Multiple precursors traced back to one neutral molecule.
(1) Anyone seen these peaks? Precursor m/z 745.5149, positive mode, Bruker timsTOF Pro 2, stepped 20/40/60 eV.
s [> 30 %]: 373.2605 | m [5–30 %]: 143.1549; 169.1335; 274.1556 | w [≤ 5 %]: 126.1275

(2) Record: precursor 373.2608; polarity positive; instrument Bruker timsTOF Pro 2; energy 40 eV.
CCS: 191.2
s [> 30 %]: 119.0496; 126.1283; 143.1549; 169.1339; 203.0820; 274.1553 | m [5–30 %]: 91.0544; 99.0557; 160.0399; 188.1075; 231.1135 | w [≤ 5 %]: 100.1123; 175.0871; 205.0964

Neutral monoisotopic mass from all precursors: 372.2538 from 745.5149 as [2M+H]+; 372.2535 from 373.2608 as [M+H]+.
FORMULA: C21H32N4O2
FRAGMENTS: from the [2M+H]+ precursor, 373.2605 C21H33N4O2+, 274.1556 C15H20N3O2+, 169.1335 C9H17N2O+, 143.1549 C8H19N2+, 126.1275 C8H16N+
SMILES: CC1CCN(CCNC(=O)NCc2cccc(C(=O)N3CCCC3)c2)CC1
